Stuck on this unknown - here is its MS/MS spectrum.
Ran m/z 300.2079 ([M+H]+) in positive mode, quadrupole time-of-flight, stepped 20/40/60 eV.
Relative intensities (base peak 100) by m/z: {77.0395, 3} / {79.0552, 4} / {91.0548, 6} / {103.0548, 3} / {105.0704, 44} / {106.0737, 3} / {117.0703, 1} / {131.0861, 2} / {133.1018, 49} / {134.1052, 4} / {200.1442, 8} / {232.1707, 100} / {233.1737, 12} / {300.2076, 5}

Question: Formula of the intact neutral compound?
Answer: C18H25N3O
Question: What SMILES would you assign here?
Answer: CCc1ccc(CCN2CC(OC)CC2c2ncc[nH]2)cc1
Question: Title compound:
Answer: 2-[(4R)-1-[2-(4-ethylphenyl)ethyl]-4-methoxypyrrolidin-2-yl]-1H-imidazole
